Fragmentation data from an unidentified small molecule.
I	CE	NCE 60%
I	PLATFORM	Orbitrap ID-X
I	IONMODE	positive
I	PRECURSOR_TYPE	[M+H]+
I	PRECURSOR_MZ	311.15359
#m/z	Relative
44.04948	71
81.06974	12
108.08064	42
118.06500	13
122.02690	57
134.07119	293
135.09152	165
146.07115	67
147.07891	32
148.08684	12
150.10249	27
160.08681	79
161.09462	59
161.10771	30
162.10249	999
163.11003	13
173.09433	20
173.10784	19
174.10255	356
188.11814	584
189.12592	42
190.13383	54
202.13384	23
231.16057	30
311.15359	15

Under [M+H]+, neutral M equals 311.15359 - 1.0073 = 310.1463 Da.
Note: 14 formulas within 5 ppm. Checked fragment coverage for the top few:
C14H22N4O2S -0.1 ppm, 98%
C12H16F2N8 -0.9 ppm, 97%
C14H19F5N2 -1.7 ppm, 10%
C22H18N2 -2.2 ppm, 10%
C9H17F3N8O -4.6 ppm, 50%
Under C14H22N4O2S, m/z 231.16057 reads as C13H19N4+; under C12H16F2N8 it has no valid formula.
Fragment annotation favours C14H22N4O2S, with a -0.1 ppm error and RDBE of 6.
Main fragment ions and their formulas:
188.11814 C11H14N3+, loss of C3H9NO2S
174.10255 C10H12N3+, loss of C4H11NO2S
162.10249 C9H12N3+, loss of C5H11NO2S
135.09152 C8H11N2+, loss of C6H12N2O2S
134.07119 C7H8N3+, loss of C7H15NO2S
Fragment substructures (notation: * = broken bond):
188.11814 *C1CN(c2ncnc3c2CCCC3)C1
174.10255 *CN(C*)c1ncnc2c1CCCC2
135.09152 *c1ncnc2c1CCCC2
The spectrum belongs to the C14H22N4O2S compound CN(CC1CN(c2ncnc3c2CCCC3)C1)S(C)(=O)=O.
